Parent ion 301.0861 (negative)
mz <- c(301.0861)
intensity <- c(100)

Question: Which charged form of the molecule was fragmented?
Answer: [M-H]-
Question: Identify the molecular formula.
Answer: C15H15ClN4O
Question: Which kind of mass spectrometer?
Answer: Orbitrap ID-X
Question: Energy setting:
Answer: 20% (normalized)
